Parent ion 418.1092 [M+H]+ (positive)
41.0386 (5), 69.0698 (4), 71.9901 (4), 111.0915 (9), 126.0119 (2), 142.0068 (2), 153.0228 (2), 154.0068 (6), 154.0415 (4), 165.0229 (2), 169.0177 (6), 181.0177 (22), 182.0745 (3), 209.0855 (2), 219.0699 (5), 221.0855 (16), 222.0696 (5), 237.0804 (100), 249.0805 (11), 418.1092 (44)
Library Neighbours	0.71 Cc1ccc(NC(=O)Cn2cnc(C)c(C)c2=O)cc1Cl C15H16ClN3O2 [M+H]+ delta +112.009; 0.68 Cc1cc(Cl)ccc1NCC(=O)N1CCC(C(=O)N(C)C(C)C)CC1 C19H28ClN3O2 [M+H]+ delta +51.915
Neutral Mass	417.1026
Candidate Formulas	C14H20ClF4N5OS (+1.4 ppm), C19H20ClN5O2S (-1.7 ppm), C10H22F3N3O9S (-2.3 ppm), C14H22F3N3O4S2 (+3.7 ppm); 102 CHNOPSFCl formulas within 5 ppm
Formula	C19H20ClN5O2S
Precursor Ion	C19H21ClN5O2S+
Fragments	249.0805 C11H13N4OS+, 237.0804 C10H13N4OS+, 221.0855 C10H13N4S+, 219.0699 C10H11N4S+, 181.0177 C6H5N4OS+, 154.0415 C8H9ClN+, 154.0068 C5H4N3OS+, 41.0386 C3H5+
Smiles	c1c(Cl)ccc(C)c1NC(=O)Cn1cnc2nc(N3CCCCC3)sc2c1=O
Instrument	Orbitrap ID-X, MSn scans merged into one pseudo-MS2
Collision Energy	stepped or merged NCE 20/40/60
